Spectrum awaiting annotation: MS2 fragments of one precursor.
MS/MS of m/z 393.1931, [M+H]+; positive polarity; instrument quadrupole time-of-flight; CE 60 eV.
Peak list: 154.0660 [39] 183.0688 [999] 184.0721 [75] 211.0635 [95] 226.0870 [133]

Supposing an [M+H]+ ion, M works out to 393.1931 - 1.0073 = 392.1858 Da.
91 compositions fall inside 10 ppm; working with C22H24N4O3 (+2.5 ppm; RDBE 13).
Proposed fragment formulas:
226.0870 C14H12NO2+, loss of C8H13N3O
154.0660 C11H8N+, loss of C11H17N3O3
Structure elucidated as COc1cccc(Nc2ccccc2C(=O)N2CCOC(Cn3cccn3)C2)c1; its formula is C22H24N4O3.
Stereoisomers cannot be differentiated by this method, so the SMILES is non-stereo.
